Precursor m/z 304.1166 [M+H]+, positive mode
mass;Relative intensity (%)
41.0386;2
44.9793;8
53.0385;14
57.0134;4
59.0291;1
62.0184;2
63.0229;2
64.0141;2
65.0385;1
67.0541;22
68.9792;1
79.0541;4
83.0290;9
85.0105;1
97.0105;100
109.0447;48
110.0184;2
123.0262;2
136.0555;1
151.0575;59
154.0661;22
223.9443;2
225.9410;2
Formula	C17H18FNOS
Fragments	151.0575 C9H11S+, 109.0447 C7H6F+, 97.0105 C5H5S+
Groups	amide, benzene ring, thiophene, aryl fluoride
Smiles	O=C(Cc1ccc(F)cc1)NC1(c2cccs2)CCCC1
Instrument	Orbitrap ID-X, MSn scans merged into one pseudo-MS2
Collision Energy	merged NCE 15/20/40/60
